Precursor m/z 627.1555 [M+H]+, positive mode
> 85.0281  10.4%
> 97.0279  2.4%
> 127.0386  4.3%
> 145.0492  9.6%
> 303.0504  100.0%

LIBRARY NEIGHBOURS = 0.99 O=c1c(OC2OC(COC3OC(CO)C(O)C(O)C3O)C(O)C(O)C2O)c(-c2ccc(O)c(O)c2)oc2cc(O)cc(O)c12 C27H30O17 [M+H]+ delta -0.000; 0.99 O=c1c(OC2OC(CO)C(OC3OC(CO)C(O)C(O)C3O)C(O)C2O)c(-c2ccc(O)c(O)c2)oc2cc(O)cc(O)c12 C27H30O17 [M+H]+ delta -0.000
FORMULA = C27H30O17
CLASS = Phenylpropanoids and polyketides > Flavonoids > Flavonoid glycosides
NP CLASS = Shikimates and Phenylpropanoids > Flavonoids
NAME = Baimaside
SMILES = c1(-c2ccc(O)c(O)c2)oc2cc(O)cc(O)c2c(=O)c1OC1OC(CO)C(O)C(O)C1OC1OC(CO)C(O)C(O)C1O
INSTRUMENT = Orbitrap ID-X
COLLISION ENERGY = NCE 20
